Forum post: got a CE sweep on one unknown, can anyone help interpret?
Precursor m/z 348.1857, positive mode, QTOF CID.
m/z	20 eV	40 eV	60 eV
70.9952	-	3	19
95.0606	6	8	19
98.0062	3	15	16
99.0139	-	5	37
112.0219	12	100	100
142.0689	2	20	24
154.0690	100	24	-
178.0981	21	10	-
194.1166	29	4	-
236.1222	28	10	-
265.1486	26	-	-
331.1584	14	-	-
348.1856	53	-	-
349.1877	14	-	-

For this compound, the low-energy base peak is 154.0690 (C8H12NS+) and the high-energy base peak is 112.0219 (C5H6NS+).
1. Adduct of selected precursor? [M+H]+
2. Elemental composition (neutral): C17H25N5OS
3. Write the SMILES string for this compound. CC(C)Cc1ncc(CNC2CCC(=O)NC2c2cnn(C)c2)s1
